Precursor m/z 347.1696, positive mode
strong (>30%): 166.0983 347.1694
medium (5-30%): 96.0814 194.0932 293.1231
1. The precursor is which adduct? [M+H]+
2. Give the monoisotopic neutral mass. 346.1617
3. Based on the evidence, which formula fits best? C15H21F3N4O2
4. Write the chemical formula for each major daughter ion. 293.1231 C11H16F3N4O2+; 194.0932 C9H12N3O2+; 96.0814 C6H10N+
5. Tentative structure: O=C(Cn1nc2n(c1=O)CCCCC2)N(CC(F)(F)F)C1CCC1
6. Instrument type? Bruker timsTOF Pro 2
7. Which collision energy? 20/40/60 eV combined
8. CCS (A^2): 174.6
